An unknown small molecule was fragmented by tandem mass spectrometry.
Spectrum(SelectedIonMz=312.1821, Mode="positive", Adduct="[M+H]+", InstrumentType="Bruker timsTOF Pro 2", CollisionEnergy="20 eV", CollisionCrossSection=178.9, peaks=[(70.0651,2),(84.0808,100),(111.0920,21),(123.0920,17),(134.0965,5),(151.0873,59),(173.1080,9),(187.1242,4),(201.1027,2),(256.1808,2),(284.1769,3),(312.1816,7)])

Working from [M+H]+: M = 312.1821 - 1.0073 = 311.1748 Da.
10 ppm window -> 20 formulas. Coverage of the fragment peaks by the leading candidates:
C17H21N5O +0.7 ppm, 100%
C14H22FN5O2 -3.0 ppm, 99%
C15H26N3O2P -4.6 ppm, 99%
C16H26ClN3O -5.2 ppm, 92%
Fragment-based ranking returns C17H21N5O; error = +0.7 ppm, RDBE = 10.
Subformula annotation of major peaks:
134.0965 C9H12N+, loss of C8H10N4O
84.0808 C5H10N+, loss of C12H12N4O
Explained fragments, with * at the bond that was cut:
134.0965 *N1CCc2cc(C)ccc21
84.0808 *CC1CCCN1
ID: Cc1ccc2c(c1)CCN2C(=O)c1cn(CC2CCCN2)nn1  FORMULA: C17H21N5O
